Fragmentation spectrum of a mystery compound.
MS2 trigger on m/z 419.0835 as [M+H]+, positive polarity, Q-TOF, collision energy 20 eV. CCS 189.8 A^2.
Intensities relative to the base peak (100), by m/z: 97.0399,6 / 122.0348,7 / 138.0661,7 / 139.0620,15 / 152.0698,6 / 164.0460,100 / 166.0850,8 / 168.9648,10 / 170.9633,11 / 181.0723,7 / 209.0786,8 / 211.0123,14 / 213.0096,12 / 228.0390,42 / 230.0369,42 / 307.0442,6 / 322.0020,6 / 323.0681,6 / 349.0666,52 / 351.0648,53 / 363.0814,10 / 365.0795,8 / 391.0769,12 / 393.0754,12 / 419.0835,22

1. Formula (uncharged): C17H19BrN6O2
2. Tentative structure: c1c(Br)cccc1C(C)(C)CNC(=O)c1cn(Cc2noc(C)n2)nn1
3. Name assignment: N-[2-(3-bromophenyl)-2-methylpropyl]-1-[(5-methyl-1,2,4-oxadiazol-3-yl)methyl]-1H-1,2,3-triazole-4-carboxamide
